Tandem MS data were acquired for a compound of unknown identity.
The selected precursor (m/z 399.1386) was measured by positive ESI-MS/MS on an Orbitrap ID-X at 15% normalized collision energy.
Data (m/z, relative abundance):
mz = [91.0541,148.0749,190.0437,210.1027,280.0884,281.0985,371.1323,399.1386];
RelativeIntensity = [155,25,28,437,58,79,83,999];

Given [M+H]+, one obtains M = 399.1386 - 1.0073 = 398.1313 Da.
Mass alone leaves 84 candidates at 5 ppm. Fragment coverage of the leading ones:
C22H18N6S -0.1 ppm, 100%
C21H20ClFN4O +0.9 ppm, 100%
C14H22N8O2S2 +1.5 ppm, 100%
Coverage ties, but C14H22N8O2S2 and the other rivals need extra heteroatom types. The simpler C22H18N6S is right (-0.1 ppm; RDBE 17).
MS2 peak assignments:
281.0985 C16H15N3S+, loss of C6H4N3
91.0541 C7H7+, loss of C15H12N6S; benzyl/tropylium
Substructure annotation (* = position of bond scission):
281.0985 *Cc1nnc(SCc2ccccc2)n1-c1ccccc1
91.0541 *Cc1ccccc1
The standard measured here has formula C22H18N6S and structure c1ccc(CSc2nnc(Cn3nnc4ccccc43)n2-c2ccccc2)cc1.
